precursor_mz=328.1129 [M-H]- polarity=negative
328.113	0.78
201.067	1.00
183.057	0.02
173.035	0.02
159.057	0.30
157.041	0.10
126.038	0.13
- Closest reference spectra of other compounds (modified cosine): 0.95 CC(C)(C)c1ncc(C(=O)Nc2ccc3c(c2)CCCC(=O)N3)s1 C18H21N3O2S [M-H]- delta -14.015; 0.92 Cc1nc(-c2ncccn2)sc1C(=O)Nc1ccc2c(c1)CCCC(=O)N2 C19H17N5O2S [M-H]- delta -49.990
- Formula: C17H19N3O2S
- Major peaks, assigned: 201.067 C11H9N2O2-, 159.057 C9H7N2O-, 126.038 C6H8NS-
- Identify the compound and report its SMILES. O=C1CCCc2cc(NC(=O)c3cnc(C(C)C)s3)ccc2N1
- Instrument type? Bruker timsTOF Pro 2
- Energy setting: 20/40/60 eV combined
- CCS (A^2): 188.7
